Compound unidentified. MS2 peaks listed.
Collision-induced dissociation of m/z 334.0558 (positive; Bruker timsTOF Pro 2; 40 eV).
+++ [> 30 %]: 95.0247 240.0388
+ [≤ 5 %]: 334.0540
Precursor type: [M+H]+. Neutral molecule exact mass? 333.0477. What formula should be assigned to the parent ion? C15H17BrN3O+. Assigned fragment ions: 240.0388 C11H15BrN+, 95.0247 C4H3N2O+. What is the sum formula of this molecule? C15H16BrN3O. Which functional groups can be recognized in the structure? amide; benzene ring; piperidine; pyrazole; aryl bromide. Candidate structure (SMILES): O=C(c1cc[nH]n1)N1CCC(c2ccc(Br)cc2)CC1.
